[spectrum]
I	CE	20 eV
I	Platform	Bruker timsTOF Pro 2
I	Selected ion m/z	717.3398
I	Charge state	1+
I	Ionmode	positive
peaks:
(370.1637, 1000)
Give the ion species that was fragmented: [2M+Na]+
Anyone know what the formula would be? C20H21N5O
Peak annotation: 370.1637 C20H21N5NaO+
